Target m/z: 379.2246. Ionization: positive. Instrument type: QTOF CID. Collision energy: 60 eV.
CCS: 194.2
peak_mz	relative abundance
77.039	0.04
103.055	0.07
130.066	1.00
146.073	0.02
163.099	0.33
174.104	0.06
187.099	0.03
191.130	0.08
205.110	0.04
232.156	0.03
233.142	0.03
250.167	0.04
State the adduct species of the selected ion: [M+H]+. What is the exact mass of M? 378.2168. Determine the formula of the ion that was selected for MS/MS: C21H27N6O+. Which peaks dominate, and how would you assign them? 250.167 C12H20N5O+, 191.130 C10H15N4+, 174.104 C10H12N3+, 163.099 C8H11N4+, 130.066 C9H8N+. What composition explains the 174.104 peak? C10H12N3+. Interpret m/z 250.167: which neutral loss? C9H7N. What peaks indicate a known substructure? 77.039 = phenyl. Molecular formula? C21H26N6O. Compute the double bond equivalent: 12. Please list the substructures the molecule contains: amide; secondary amine; aniline nitrogen; benzene ring; indole; pyrrolidine; pyrimidine. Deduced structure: O=C(NC)c1nc(C)c(C)c(N2CCC(NCc3cccc4[nH]ccc34)C2)n1.
